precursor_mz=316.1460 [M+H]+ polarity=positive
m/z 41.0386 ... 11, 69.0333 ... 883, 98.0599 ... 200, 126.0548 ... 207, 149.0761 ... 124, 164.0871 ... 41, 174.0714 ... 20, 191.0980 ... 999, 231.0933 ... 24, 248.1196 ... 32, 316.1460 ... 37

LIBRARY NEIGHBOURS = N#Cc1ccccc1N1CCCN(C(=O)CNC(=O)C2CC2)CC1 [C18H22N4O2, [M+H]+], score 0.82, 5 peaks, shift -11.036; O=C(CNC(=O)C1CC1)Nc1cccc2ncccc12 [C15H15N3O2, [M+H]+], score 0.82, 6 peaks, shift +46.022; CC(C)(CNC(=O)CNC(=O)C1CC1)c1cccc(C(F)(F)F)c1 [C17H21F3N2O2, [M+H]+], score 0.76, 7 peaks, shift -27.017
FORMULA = C17H18FN3O2
RDBE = 10
SMILES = C1(c2noc(CNC(=O)C3CC3)n2)(c2cc(F)ccc2C)CC1
INSTRUMENT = Orbitrap ID-X
COLLISION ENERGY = NCE 20
